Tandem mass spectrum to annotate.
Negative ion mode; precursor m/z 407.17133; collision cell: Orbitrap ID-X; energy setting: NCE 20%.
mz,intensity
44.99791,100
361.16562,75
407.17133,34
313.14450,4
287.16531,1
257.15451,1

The [M+HCOO]- assignment implies a neutral mass of 407.17133 - 44.9982 = 362.1731 Da.
Mass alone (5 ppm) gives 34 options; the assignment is C20H26O6, error +0.5 ppm, RDBE 8.
The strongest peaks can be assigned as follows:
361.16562 C20H25O6-, loss of formic acid from the adduct (CH2O2)
313.14450 C19H21O4-, loss of C2H6O4
44.99791 CHO2-, loss of C20H26O6
Interpreted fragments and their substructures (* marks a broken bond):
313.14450 *CC12C(CCC(C)(C)C1*)OC(=O)C13CC(CC(O)C12)C(=C)C3=O
Natural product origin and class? Terpenoids / Diterpenoids
Known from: Isodon sculponeatus, Isodon japonicus and 10 more
Matched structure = Nodosin, C20H26O6, C=C1C(=O)C23CC1CC(O)C2C12COC(O)C1C(C)(C)CCC2OC3=O
